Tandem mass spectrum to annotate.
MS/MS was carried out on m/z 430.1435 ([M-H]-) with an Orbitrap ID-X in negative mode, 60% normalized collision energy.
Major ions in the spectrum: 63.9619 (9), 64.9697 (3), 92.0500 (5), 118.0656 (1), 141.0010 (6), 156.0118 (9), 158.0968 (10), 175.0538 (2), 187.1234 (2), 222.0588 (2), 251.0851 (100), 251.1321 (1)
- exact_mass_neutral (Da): 431.1515
- Can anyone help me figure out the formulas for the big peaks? 251.0851 C12H15N2O2S-; 156.0118 C6H6NO2S-; 141.0010 C6H5O2S-; 92.0500 C6H6N-; 63.9619 O2S-
- Precursor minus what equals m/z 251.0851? C9H9NO3
- Formula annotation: C21H25N3O5S
- Annotated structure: COc1cc(NC(=O)N2CC3CC2CC3NS(=O)(=O)c2ccccc2)cc(OC)c1
